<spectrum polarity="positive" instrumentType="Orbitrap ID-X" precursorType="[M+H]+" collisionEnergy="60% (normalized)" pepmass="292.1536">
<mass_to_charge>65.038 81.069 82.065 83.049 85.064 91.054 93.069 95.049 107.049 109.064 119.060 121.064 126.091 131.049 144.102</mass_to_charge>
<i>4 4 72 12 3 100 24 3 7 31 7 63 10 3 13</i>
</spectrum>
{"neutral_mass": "291.1471", "precursor_ion": "C16H22NO4+", "formula": "C16H21NO4", "smiles": "COc1ccccc1CC(=O)N1CCC(CC(=O)O)CC1"}
